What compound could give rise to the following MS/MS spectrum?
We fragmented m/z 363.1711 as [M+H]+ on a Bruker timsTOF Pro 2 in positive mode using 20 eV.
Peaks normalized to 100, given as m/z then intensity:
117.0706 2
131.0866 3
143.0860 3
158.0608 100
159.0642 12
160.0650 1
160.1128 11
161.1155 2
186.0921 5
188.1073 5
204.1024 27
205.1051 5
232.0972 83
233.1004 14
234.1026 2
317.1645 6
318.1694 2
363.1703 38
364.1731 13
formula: C22H22N2O3
groups: carboxylic acid; amide; benzene ring; indole; piperidine
smiles: Cn1c(C(=O)N2CCC(C(=O)O)(c3ccccc3)CC2)cc2ccccc21
